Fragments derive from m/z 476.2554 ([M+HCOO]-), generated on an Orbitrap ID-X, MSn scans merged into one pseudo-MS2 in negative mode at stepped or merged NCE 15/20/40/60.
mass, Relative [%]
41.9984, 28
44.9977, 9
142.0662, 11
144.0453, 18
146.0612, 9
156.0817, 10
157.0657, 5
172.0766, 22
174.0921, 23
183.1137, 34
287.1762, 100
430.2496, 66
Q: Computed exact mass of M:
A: 431.2573
Q: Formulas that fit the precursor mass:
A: C27H33N3O2 (-0.2 ppm), C20H38F4NO2P (-1.0 ppm), C26H38ClNO2 (-4.4 ppm); 34 CHNOPSFCl formulas within 5 ppm
Q: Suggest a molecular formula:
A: C27H33N3O2
Q: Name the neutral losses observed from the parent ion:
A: CH2O2 (formic acid from the adduct) to 430.2496
Q: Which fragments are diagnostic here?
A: 41.9984 = cyanate
Q: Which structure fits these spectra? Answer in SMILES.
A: CC(C)CCNC(=O)C1(C)CCc2ccccc2C(=O)N1CCc1c[nH]c2ccccc12
